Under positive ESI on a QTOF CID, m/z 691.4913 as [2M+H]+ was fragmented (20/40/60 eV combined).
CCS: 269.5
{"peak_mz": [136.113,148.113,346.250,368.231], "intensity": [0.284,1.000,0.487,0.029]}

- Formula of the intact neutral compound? C20H31N3O2
- Rings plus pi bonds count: 7
- Which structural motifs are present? aniline nitrogen, urea, benzene ring, morpholine
- 2D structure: CCCNc1ccc(CNC(=O)N2CCOC3(CCCCC3)C2)cc1
